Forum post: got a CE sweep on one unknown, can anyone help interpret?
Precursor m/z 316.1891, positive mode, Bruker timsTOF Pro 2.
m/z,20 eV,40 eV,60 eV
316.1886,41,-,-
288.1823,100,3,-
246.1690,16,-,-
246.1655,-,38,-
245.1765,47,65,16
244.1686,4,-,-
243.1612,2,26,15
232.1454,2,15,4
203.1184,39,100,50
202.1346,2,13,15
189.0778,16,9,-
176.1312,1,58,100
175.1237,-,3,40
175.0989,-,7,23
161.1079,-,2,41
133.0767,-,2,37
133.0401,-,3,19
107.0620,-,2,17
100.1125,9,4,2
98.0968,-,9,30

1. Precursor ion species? [M+H]+
2. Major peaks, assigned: 232.1454 C13H18N3O+, 203.1184 C12H15N2O+, 202.1346 C12H16N3+, 176.1312 C11H16N2+, 175.1237 C11H15N2+, 161.1079 C10H13N2+, 133.0767 C8H9N2+, 133.0401 C7H5N2O+
3. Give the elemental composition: C15H21N7O
4. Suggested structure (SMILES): CC1CCN(c2ccc(C(=O)NCCn3ncnn3)cn2)CC1
5. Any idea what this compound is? 6-(4-methylpiperidin-1-yl)-N-[2-(2H-1,2,3,4-tetrazol-2-yl)ethyl]pyridine-3-carboxamide
